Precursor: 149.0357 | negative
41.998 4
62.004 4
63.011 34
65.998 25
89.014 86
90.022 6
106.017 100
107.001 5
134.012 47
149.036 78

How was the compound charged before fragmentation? [M-H]-. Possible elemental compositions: C7H6N2O2 (+0.3 ppm). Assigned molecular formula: C7H6N2O2. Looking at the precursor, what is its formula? C7H5N2O2-. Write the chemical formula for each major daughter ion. 134.012 C6H2N2O2-, 107.001 C5HNO2-, 106.017 C5H2N2O-, 90.022 C5H2N2-, 89.014 C5HN2-, 63.011 C4HN-, 62.004 C4N-, 41.998 CNO-. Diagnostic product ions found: 41.998 = cyanate. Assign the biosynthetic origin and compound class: Alkaloids; Nicotinic acid alkaloids; Pyridine alkaloids. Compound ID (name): 3-Pyridinecarbonitrile, 1,2-dihydro-4-methoxy-2-oxo-. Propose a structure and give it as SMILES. COc1cc[nH]c(=O)c1C#N. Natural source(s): Ricinus communis. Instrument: Orbitrap ID-X, MSn scans merged into one pseudo-MS2. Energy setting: merged NCE 20/40/45/60.
